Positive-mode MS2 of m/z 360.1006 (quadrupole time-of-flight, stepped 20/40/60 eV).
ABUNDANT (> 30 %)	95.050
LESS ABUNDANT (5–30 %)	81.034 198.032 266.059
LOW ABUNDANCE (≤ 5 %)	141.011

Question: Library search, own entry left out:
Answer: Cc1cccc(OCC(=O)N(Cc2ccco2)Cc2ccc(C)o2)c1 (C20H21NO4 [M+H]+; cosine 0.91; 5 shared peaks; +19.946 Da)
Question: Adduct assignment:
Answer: [M+H]+
Question: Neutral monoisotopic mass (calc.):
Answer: 359.0924
Question: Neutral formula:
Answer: C19H18ClNO4
Question: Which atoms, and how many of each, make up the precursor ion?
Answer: C19H19ClNO4+
Question: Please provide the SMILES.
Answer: Cc1ccc(CN(Cc2ccco2)C(=O)COc2ccccc2Cl)o1
